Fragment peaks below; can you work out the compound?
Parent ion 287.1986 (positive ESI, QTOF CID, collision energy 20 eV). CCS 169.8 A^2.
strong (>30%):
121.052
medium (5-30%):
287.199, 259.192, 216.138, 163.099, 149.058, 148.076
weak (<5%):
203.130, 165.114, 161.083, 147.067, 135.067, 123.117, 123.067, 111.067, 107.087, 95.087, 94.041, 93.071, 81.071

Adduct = [M+H]+
Formula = C15H22N6
Smiles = CC(C)C1N(c2nccn3nnnc23)CC12CCCCC2
